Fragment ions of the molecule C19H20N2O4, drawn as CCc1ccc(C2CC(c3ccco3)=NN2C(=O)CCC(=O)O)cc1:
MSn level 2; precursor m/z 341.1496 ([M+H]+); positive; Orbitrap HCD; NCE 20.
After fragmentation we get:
{173.1071=100 | 224.1070=9 | 241.1335=18 | 323.1389=42 | 341.1483=8}
